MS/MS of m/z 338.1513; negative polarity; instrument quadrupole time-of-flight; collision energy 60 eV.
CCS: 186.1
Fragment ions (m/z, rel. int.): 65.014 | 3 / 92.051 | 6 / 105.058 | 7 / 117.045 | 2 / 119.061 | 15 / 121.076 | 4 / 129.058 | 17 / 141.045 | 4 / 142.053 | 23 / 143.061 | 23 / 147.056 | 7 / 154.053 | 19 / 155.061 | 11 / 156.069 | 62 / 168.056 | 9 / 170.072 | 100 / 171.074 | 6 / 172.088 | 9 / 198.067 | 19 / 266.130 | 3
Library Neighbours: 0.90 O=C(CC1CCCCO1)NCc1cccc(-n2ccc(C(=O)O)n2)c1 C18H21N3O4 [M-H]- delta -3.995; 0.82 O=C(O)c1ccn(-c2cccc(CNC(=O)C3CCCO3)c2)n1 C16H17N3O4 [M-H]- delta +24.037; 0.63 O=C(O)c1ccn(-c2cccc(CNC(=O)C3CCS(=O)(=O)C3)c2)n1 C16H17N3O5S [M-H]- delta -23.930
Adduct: [M-H]-
Formula: C19H21N3O3
Fragments: 170.072 C10H8N3-, 143.061 C9H7N2-, 142.053 C9H6N2-
Name: 1-(3-{[2-(cyclohex-1-en-1-yl)acetamido]methyl}phenyl)-1H-pyrazole-3-carboxylic acid
Smiles: O=C(CC1=CCCCC1)NCc1cccc(-n2ccc(C(=O)O)n2)c1
